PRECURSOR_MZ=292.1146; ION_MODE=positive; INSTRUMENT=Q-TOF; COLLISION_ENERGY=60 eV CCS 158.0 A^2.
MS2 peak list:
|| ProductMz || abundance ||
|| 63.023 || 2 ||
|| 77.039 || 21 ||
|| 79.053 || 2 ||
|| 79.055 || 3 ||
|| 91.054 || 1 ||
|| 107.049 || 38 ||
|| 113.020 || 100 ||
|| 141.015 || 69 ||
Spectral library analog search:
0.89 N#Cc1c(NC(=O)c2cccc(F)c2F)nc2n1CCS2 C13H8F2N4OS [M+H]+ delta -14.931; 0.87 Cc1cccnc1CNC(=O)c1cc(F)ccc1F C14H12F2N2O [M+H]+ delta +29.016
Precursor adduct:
[M+H]+
Which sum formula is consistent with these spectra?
C16H15F2NO2
Identify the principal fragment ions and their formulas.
141.015 C7H3F2O+; 113.020 C6H3F2+; 107.049 C7H7O+; 77.039 C6H5+
Structure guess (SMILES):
O=C(NCCCc1ccc(O)cc1)c1ccc(F)cc1F
